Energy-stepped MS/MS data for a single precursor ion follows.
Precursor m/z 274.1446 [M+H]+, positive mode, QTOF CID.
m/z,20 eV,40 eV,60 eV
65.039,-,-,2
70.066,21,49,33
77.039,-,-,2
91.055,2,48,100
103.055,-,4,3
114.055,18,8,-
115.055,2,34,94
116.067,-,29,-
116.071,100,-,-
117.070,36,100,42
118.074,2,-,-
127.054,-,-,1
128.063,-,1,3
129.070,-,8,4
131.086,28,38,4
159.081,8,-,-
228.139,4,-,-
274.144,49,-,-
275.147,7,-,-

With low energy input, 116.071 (C5H10NO2+) is the prominent product ion; with high energy input, 91.055 (C7H7+) is.
Question: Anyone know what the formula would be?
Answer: C16H19NO3
Question: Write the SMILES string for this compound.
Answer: C=CC(CC(=O)N1CCCC1C(=O)O)c1ccccc1
Question: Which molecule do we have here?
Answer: (2S)-1-(3-phenylpent-4-enoyl)pyrrolidine-2-carboxylic acid
